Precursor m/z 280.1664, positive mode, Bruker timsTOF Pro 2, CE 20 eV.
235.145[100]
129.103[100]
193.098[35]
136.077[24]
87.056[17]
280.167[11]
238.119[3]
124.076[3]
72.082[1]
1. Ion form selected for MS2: [M+H]+
2. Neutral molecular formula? C14H21N3O3
3. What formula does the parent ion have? C14H22N3O3+
4. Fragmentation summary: 235.145 C13H19N2O2+; 193.098 C10H13N2O2+; 136.077 C8H10NO+; 129.103 C6H13N2O+; 87.056 C3H7N2O+
5. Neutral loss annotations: CH3NO (formamide (or NH3 + CO)) to 235.145
6. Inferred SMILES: C(C(N)=O)N(CC(=O)Nc1cccc(OC)c1)C(C)C
